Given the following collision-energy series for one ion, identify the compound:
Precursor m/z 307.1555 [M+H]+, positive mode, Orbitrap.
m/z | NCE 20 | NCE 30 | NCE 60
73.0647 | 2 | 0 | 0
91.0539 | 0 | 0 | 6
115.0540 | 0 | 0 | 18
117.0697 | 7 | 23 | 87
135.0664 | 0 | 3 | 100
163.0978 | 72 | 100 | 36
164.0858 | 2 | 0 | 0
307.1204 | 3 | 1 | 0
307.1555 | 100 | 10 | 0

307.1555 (C18H19N4O+) rules the low-energy spectrum, and 135.0664 (C6H7N4+) rules the high-energy one.
Q: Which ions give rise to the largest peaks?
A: 163.0978 C8H11N4+; 135.0664 C6H7N4+; 117.0697 C9H9+; 115.0540 C9H7+
Q: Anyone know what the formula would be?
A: C18H18N4O
Q: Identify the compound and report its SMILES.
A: CCn1c(NC(=O)C2Cc3ccccc3C2)nc2cccnc21
